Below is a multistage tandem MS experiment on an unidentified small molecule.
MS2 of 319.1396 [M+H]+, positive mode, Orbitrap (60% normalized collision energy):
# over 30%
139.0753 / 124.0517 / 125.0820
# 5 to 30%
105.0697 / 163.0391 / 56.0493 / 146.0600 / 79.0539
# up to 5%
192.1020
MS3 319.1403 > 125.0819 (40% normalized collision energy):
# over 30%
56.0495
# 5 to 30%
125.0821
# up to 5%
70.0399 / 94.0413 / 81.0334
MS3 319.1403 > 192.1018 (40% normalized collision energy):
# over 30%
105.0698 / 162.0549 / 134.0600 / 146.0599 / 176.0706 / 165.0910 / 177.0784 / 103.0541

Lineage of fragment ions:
C15H19N4O4+ -(C10H10O4)-> C5H9N4+
C15H19N4O4+ -(C4H5N3O2)-> C11H14NO2+
{"formula": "C15H18N4O4", "name": "2-(3,5-dimethoxyphenyl)-2-{5H,6H,7H,8H-[1,2,4]triazolo[1,5-a]pyrazin-7-yl}acetic acid", "smiles": "COc1cc(OC)cc(C(C(=O)O)N2CCn3ncnc3C2)c1"}
